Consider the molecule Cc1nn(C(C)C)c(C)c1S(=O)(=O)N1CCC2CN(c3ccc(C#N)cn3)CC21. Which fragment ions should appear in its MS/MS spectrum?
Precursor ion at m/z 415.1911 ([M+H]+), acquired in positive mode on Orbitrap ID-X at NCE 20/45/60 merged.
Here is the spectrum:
42.034 12 C2H4N+
82.065 8 C5H8N+
84.081 7 C5H10N+
94.065 3 C6H8N+
111.055 7
123.066 2
159.022 99 C5H7N2O2S+
201.069 99 C8H13N2O2S+
213.114 10 C12H13N4+
239.099 2
277.075 6 C12H13N4O2S+
415.191 100 C20H27N6O2S+
